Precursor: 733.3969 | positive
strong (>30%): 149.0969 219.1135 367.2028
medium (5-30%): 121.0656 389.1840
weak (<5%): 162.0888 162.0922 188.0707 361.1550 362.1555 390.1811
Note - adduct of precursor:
[2M+H]+
Calculate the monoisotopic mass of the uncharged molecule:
366.1943
Which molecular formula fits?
C22H26N2O3
Major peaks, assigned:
367.2028 C22H27N2O3+, 219.1135 C12H15N2O2+, 188.0707 C11H10NO2+, 149.0969 C10H13O+, 121.0656 C8H9O+
Any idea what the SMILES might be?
CCC(c1cccc(OC)c1)N(C)C(=O)c1ccc2c(c1)CCCC(=O)N2
Instrument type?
Bruker timsTOF Pro 2
Collision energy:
20/40/60 eV combined
CCS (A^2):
268.6
